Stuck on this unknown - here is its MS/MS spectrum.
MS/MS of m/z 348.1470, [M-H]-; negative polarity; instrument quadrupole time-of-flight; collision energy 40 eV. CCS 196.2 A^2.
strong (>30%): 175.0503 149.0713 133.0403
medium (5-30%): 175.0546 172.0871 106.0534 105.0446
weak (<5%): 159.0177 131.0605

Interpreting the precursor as [M-H]- gives M = 348.1470 + 1.0073, i.e. 349.1543 Da.
Accurate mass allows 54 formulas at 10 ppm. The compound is C19H19N5O2 (+1.2 ppm, 13 rings plus double bonds).
The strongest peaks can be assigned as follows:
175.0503 C9H7N2O2-, loss of C10H11N3
172.0871 C10H10N3-, loss of C9H8N2O2
149.0713 C8H9N2O-, loss of C11H9N3O
133.0403 C7H5N2O-, loss of C12H13N3O
131.0605 C8H7N2-, loss of C11H11N3O2
106.0534 C6H6N2-, loss of C13H12N3O2
105.0446 C6H5N2-, loss of C13H13N3O2
Each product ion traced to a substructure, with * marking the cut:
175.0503 *C(=O)Nc1ccc(NC(C)=O)cc1
172.0871 *Nc1nn(-c2ccccc2)cc1C
149.0713 *Nc1ccc(NC(C)=O)cc1
106.0534 *Nc1ccc(N*)cc1
Formula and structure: C19H19N5O2; CC(=O)Nc1ccc(NC(=O)Nc2nn(-c3ccccc3)cc2C)cc1
